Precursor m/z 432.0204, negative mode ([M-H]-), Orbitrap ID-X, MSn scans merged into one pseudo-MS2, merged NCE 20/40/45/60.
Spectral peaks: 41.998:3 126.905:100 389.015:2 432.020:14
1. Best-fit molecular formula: C18H16IN3O2
2. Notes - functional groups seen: amide; methoxy; aniline nitrogen; benzene ring; pyridine
3. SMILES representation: COc1cccc(Nc2c(C(N)=O)cnc3c(C)cc(I)cc23)c1
